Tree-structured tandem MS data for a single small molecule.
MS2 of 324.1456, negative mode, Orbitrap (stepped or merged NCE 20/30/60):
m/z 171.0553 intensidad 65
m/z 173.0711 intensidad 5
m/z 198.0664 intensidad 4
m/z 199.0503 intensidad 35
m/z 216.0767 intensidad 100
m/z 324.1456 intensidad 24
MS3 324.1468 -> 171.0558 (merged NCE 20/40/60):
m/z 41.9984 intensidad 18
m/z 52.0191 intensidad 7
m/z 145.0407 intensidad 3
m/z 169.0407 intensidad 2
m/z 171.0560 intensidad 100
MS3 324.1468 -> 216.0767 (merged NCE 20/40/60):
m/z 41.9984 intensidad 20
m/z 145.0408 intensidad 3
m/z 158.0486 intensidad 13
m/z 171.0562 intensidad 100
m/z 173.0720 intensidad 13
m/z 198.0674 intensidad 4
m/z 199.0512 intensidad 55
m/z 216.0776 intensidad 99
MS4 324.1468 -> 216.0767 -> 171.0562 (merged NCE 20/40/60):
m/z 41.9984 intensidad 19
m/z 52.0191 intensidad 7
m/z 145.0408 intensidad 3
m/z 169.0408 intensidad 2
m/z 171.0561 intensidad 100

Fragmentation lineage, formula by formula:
C17H18N5O2- -(C7H11N3O)-> C10H7N2O-
C17H18N5O2- -(C6H8N2)-> C11H10N3O2- -(CH3NO)-> C10H7N2O-
1. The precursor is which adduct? [M-H]-
2. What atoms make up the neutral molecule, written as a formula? C17H19N5O2
3. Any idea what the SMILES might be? Cc1n[nH]c(C)c1CNC(=O)CCc1nc(=O)c2ccccc2[nH]1
